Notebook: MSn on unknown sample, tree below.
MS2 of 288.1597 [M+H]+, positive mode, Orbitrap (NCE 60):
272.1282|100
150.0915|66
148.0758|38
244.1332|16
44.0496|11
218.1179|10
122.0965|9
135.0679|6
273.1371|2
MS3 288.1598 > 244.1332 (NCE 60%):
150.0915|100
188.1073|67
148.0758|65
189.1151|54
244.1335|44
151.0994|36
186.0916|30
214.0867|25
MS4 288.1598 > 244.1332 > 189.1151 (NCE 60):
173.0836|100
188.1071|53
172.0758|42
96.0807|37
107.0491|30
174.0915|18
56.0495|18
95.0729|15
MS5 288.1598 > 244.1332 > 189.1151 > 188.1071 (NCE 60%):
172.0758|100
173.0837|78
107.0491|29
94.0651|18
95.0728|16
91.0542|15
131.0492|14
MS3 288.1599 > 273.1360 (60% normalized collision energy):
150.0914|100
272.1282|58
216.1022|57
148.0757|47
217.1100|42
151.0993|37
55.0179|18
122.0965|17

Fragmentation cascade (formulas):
C17H22NO3+ -(C2H4O)-> C15H18NO2+ -(C3H3O)-> C12H15NO+ -(H)-> C12H14NO+
C17H22NO3+ -(CH3)-> C16H19NO3+
1. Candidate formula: C17H21NO3
2. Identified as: D7-Mesembrenone
3. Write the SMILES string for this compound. COc1ccc(C23CCC(=O)C=C2N(C)CC3)cc1OC
